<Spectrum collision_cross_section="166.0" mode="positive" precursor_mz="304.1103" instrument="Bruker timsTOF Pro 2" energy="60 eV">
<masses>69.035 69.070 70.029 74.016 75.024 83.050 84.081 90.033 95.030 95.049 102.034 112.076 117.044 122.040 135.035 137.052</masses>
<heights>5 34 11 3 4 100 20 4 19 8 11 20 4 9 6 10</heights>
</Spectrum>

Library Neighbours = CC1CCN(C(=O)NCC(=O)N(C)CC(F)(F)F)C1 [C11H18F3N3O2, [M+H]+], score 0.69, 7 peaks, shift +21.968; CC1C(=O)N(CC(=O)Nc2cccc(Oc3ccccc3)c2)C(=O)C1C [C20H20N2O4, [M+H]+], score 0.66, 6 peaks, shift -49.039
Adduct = [M+H]+
Neutral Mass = 303.1019
Candidate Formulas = C7H16ClF2N7O2 (+2.7 ppm), C15H14FN3O3 (+3.6 ppm), C18H13N3O2 (+7.4 ppm), C10H17N5O4S (+9.6 ppm); 47 CHNOPSFCl formulas within 10 ppm
Formula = C15H14FN3O3
Fragments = 137.052 C7H6FN2+, 112.076 C6H10NO+, 95.049 C6H7O+, 95.030 C6H4F+, 84.081 C5H10N+, 83.050 C5H7O+, 70.029 C3H4NO+, 69.070 C5H9+
Rdbe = 10
Smiles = C(c1nc(-c2ccccc2F)no1)N1C(=O)C(C)C(C)C1=O
Name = 1-{[3-(2-fluorophenyl)-1,2,4-oxadiazol-5-yl]methyl}-3,4-dimethylpyrrolidine-2,5-dione
